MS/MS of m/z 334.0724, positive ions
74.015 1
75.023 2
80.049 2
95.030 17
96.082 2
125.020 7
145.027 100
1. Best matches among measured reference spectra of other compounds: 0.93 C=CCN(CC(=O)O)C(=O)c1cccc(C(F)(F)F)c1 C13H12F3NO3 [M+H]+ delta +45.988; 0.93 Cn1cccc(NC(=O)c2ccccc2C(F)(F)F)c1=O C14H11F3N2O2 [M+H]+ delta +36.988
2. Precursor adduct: [M+H-H2O]+
3. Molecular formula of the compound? C14H16F3NO4S
4. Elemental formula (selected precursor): C14H15F3NO3S+
5. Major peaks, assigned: 145.027 C7H4F3+, 125.020 C7H3F2+
6. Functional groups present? carboxylic acid; sulfonamide; benzene ring; pyrrolidine; trifluoromethyl
7. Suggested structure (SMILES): O=C(O)CCC1CCCN1S(=O)(=O)c1cccc(C(F)(F)F)c1
8. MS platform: Bruker timsTOF Pro 2
9. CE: 60 eV
10. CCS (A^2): 162.9
